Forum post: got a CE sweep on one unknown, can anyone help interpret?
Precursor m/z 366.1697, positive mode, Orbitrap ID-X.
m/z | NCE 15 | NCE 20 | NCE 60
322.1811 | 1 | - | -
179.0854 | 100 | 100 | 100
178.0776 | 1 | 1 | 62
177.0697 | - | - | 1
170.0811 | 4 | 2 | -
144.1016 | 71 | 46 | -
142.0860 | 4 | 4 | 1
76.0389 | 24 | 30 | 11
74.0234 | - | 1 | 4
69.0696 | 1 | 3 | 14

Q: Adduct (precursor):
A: [M+H]+
Q: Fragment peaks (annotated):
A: 179.0854 C14H11+; 178.0776 C14H10+; 144.1016 C7H14NO2+; 76.0389 C2H6NO2+; 69.0696 C5H9+
Q: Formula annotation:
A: C22H23NO4
Q: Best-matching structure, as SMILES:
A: O=C(O)CN(C(=O)OCC1c2ccccc2-c2ccccc21)C1CCCC1
Q: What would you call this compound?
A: N-Fmoc-N-cyclopentylglycine
